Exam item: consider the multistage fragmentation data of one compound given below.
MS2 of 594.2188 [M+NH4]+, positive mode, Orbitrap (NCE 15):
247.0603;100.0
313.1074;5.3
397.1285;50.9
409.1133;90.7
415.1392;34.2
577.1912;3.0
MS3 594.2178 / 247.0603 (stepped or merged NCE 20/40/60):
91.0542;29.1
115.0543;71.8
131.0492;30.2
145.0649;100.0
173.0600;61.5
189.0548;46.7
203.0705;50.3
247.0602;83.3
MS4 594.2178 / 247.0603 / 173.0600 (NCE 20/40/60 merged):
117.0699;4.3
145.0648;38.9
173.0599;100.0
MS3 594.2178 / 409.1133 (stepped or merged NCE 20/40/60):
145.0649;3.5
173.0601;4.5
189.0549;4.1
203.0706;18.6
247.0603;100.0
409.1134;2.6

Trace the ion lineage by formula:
C28H36NO13+, minus C15H25NO8 gives C13H11O5+, minus C2H2O3 gives C11H9O2+
C28H36NO13+, minus C9H15NO3 gives C19H21O10+
Formula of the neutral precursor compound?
C28H32O13
Compound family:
Lignan glycosides
Assign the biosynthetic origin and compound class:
Shikimates and Phenylpropanoids > Lignans > Arylnaphthalene and aryltetralin lignans
Propose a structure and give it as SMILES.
C1(c2cc(OC)c(OC)c(OC)c2)c2cc3c(c(OC4OC(CO)C(O)C(O)C4O)c2CC2COC(=O)C21)OCO3
Identified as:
(-)-beta-Peltatin-5-o-beta-D-glucopyranoside
Natural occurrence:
Podophyllum peltatum
